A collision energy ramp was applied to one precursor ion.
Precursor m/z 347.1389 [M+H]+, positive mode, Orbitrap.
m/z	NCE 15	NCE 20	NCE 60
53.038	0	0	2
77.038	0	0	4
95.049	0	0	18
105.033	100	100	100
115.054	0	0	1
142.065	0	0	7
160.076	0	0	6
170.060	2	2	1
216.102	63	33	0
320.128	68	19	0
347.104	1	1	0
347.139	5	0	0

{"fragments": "320.128 C20H18NO3+; 216.102 C13H14NO2+; 105.033 C7H5O+", "formula": "C21H18N2O3", "smiles": "CCOC(=O)CC1(C#N)c2ccccc2C=CN1C(=O)c1ccccc1"}
